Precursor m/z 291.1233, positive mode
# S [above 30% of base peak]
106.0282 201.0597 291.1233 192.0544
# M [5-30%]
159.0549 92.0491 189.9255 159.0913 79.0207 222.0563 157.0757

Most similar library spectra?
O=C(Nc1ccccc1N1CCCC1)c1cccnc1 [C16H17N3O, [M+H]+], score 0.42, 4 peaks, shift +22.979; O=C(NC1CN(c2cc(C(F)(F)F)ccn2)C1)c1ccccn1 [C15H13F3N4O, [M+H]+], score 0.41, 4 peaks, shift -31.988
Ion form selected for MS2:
[M+H-H2O]+
What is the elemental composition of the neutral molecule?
C17H16N4O2
Report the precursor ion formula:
C17H15N4O+
For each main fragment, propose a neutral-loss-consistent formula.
159.0913 C10H11N2+, 157.0757 C10H9N2+, 106.0282 C6H4NO+
What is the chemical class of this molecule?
Azoles / Pyrazoles
Substructures:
amide, benzene ring, pyridine, pyrazole
Proposed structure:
Cc1c(NC(=O)c2cccnc2)c(=O)n(-c2ccccc2)n1C
What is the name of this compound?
nifenazone
Which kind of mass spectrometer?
Orbitrap ID-X
Energy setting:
NCE 30
